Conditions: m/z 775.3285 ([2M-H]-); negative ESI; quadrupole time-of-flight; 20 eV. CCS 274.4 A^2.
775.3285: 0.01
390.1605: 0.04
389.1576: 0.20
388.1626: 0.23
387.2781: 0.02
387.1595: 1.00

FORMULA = C20H25ClN4O2
FRAGMENTS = 387.1595 C20H24ClN4O2-
